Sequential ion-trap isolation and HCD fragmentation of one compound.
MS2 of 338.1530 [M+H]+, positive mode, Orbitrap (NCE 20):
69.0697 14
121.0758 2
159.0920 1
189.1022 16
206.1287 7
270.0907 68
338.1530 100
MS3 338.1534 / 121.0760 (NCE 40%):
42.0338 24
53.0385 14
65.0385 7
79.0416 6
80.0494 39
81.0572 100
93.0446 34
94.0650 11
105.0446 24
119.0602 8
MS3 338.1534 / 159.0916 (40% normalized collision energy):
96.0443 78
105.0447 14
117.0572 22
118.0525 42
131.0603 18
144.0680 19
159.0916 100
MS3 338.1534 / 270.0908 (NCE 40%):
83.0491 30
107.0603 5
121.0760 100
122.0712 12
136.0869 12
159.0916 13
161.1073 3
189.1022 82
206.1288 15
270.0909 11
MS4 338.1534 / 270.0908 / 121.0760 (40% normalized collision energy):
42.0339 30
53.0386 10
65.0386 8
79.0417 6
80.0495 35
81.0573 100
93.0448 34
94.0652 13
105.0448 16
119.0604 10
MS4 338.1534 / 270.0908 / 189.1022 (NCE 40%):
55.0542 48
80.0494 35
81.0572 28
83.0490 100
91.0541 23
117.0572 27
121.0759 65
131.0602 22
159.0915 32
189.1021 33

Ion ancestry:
C16H24N3O3S+, minus C9H15NO3S gives C7H9N2+
C16H24N3O3S+, minus C6H13NO3S gives C10H11N2+
C16H24N3O3S+, minus C5H8 gives C11H16N3O3S+, minus C4H7NO3S gives C7H9N2+
C16H24N3O3S+, minus C5H8 gives C11H16N3O3S+, minus H3NO2S gives C11H13N2O+
Anyone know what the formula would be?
C16H23N3O3S
Structure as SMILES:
CC1CC(NS(=O)(=O)c2cccc(N3CC4COCC4C3)n2)C1
